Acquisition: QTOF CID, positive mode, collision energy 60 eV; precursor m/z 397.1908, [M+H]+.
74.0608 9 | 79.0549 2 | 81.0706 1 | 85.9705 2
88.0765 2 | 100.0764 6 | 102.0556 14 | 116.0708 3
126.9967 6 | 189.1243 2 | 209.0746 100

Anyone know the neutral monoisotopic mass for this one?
396.1831
Formula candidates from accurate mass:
C18H28N4O4S (+1.0 ppm), C17H33ClN2O4S (-3.6 ppm), C24H29O3P (-4.8 ppm), C18H25FN4O5 (+6.6 ppm), C21H22F2N6 (-9.8 ppm); 94 CHNOPSFCl formulas within 10 ppm
Give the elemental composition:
C18H28N4O4S
Which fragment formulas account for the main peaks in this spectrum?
209.0746 C10H13N2OS+; 126.9967 C4H3N2OS+; 102.0556 C4H8NO2+; 100.0764 C5H10NO+; 74.0608 C3H8NO+
Which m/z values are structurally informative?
100.0764 = methylene-morpholinium
Substructure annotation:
carboxylic acid; tertiary amine; urea; morpholine; thiazole
Tentative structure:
CN(CC(=O)O)CC1CN(C(=O)Nc2ncc(C3CCCCC3)s2)CCO1
